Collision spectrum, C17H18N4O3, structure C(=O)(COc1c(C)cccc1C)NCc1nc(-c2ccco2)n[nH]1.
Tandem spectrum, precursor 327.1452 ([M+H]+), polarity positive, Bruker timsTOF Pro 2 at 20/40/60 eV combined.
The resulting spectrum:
94.030|0.34
105.071|0.35
148.051|0.89
163.062|0.46
175.039|0.21
177.078|0.36
206.081|0.23
327.146|1.00
Collision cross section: 183.7
